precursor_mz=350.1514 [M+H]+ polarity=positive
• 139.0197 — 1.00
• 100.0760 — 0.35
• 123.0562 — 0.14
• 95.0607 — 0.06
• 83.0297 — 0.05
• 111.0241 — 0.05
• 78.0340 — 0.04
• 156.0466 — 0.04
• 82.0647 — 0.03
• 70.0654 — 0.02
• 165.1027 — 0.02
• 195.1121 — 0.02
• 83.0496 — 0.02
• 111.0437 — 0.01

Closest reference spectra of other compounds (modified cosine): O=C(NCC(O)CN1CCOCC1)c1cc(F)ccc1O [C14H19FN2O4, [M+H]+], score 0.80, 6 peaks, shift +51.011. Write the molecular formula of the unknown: C17H20FN3O4. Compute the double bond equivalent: 9. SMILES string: CC(C)c1noc(C2(NC(=O)c3cccc(F)c3O)CCOCC2)n1. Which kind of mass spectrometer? Bruker timsTOF Pro 2. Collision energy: 40 eV. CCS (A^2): 178.5.
